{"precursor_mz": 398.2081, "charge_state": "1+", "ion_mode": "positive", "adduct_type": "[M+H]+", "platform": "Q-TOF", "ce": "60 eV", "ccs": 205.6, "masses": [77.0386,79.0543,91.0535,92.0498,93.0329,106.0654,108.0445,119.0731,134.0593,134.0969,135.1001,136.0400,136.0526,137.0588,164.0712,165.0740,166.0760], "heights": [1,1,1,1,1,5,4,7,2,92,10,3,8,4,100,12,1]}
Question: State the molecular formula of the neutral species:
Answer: C22H27N3O4
Question: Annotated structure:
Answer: CCc1ccc(NC(=O)CN(CC)CC(=O)Nc2ccc3c(c2)OCCO3)cc1
